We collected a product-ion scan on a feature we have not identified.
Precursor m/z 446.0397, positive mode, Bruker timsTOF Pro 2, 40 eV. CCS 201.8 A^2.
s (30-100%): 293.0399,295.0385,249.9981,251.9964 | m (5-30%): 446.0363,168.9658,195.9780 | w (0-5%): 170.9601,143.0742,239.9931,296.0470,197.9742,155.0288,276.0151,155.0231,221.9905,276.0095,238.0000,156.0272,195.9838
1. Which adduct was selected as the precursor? [M+H]+
2. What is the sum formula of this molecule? C19H17BrClN5O
3. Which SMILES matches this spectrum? O=C(Nc1ccc(Cl)cc1)N1CCn2c(Cc3cccc(Br)c3)nnc2C1
